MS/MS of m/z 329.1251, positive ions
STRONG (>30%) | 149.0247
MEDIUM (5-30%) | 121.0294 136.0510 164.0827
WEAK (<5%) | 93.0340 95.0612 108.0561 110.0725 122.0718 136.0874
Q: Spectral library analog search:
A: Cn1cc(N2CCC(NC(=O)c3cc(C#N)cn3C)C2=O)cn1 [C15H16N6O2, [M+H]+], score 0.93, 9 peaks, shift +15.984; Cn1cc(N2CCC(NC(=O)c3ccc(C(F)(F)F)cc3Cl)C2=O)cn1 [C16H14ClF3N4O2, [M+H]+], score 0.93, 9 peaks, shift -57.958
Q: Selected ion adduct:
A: [M+H]+
Q: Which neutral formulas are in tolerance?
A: C16H16N4O4 (+2.0 ppm), C14H18F2N4OS (+2.7 ppm), C14H21FN4S2 (-4.1 ppm); 57 CHNOPSFCl formulas within 10 ppm
Q: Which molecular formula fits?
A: C16H16N4O4
Q: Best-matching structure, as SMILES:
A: Cn1cc(N2CCC(NC(=O)c3ccc(C(=O)O)cc3)C2=O)cn1
Q: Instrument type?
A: Bruker timsTOF Pro 2
Q: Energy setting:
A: 40 eV
Q: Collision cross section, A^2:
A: 180.3
